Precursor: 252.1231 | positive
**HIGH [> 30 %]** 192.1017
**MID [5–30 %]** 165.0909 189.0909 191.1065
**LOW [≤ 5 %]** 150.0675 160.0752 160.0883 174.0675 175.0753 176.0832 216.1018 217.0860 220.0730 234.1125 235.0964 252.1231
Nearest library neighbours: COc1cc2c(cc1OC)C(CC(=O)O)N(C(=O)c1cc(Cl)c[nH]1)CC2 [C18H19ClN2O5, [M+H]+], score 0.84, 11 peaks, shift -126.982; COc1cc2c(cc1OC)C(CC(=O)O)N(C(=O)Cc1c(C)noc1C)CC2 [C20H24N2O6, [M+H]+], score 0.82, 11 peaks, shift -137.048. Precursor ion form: [M+H]+. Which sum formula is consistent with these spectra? C13H17NO4. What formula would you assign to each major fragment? 192.1017 C11H14NO2+; 189.0909 C12H13O2+; 165.0909 C10H13O2+. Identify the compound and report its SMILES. COc1cc2c(cc1OC)C(CC(=O)O)NCC2. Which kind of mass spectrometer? Orbitrap ID-X. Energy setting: NCE 30.
